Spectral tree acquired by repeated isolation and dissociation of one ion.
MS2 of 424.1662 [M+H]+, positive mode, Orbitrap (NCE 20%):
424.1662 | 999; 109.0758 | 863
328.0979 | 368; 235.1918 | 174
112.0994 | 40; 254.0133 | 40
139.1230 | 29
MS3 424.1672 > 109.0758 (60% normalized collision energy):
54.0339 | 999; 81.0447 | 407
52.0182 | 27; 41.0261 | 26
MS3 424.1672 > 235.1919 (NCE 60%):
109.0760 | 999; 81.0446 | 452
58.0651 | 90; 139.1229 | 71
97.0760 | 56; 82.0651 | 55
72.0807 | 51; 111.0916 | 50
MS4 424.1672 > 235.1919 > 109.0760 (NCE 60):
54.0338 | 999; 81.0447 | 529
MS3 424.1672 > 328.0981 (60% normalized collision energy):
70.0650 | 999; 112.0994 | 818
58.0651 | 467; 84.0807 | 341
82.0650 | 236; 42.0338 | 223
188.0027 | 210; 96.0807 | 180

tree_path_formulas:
C20H28Cl2N5O+ -(C14H19Cl2N3O)-> C6H9N2+
C20H28Cl2N5O+ -(C7H5Cl2NO)-> C13H23N4+ -(C7H14N2)-> C6H9N2+
C20H28Cl2N5O+ -(C5H8N2)-> C15H20Cl2N3O+
FORMULA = C20H27Cl2N5O
NAME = N-(2,3-dichlorophenyl)-2-{4-[(1-ethyl-1H-imidazol-2-yl)methyl]-1,4-diazepan-1-yl}propanamide
SMILES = Clc1cccc(NC(=O)C(C)N2CCCN(Cc3nccn3CC)CC2)c1Cl
